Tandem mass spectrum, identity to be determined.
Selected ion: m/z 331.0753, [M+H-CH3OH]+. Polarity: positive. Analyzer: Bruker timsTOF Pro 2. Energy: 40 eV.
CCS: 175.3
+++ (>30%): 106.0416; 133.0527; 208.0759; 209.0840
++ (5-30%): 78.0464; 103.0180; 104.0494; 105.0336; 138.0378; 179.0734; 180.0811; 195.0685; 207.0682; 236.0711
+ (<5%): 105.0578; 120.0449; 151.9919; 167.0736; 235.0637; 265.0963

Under [M+H-CH3OH]+, neutral M equals 331.0753 + 31.0189 = 362.0942 Da.
125 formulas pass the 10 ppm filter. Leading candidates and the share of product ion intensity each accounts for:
C16H16FN4O3P -0.5 ppm, 97%
C17H16ClFN4O2 -0.9 ppm, 97%
C17H18N2O5S +1.6 ppm, 99%
C12H13F3N6O4 -2.2 ppm, 97%
C18H20ClN2O2P -2.4 ppm, 97%
The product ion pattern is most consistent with C17H18N2O5S (mass error +1.6 ppm, RDBE 10).
Assigned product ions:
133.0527 C8H7NO+, loss of C8H8NO3S
106.0416 C7H6O+, loss of C9H9N2O3S
105.0336 C7H5O+, loss of C9H10N2O3S; benzoyl
104.0494 C7H6N+, loss of C9H9NO4S
103.0180 C7H3O+, loss of C9H12N2O3S
78.0464 C6H6+, loss of C10H9N2O4S
Bond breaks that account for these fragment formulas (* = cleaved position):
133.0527 *c1ccc(C(=O)NC)cc1
106.0416 *C(=O)c1ccc(*)cc1
105.0336 *C(=O)c1ccc(*)cc1
104.0494 *Nc1cccc(C)c1*
So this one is methyl 2-methyl-6-[4-(methylcarbamoyl)benzenesulfonamido]benzoate, C17H18N2O5S, with SMILES CNC(=O)c1ccc(S(=O)(=O)Nc2cccc(C)c2C(=O)OC)cc1.
